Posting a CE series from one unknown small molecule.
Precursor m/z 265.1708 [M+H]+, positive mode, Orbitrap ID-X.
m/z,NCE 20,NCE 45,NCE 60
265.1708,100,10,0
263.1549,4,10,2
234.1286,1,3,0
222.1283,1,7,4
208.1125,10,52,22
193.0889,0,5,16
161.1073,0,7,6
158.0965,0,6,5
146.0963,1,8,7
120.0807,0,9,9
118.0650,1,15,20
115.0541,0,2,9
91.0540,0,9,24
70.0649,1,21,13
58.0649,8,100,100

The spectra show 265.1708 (C18H21N2+) as the strongest signal at low energy, with 58.0649 (C3H8N+) taking its place at high energy.
1. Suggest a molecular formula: C18H20N2
2. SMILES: CN1CCN2c3ccccc3Cc3ccccc3C2C1
3. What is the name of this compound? mianserin
